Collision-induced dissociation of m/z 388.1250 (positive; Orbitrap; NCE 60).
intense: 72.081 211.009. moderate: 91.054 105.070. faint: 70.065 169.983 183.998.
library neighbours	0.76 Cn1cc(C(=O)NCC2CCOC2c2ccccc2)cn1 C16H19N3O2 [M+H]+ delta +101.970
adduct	[M+H]+
candidate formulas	C20H22ClN3OS (+1.3 ppm), C13H21F3N3O5P (+1.6 ppm), C10H23ClFN9S2 (-3.4 ppm), C10H19F6N5O2S (+3.5 ppm), C18H13N9O2 (-3.9 ppm); 62 CHNOPSFCl formulas within 5 ppm
formula	C20H22ClN3OS
fragments	211.009 C9H8ClN2S+, 169.983 C7H5ClNS+, 105.070 C8H9+, 91.054 C7H7+, 72.081 C4H10N+
smiles	CN(C)CCN(C(=O)CCc1ccccc1)c1nc2c(Cl)cccc2s1
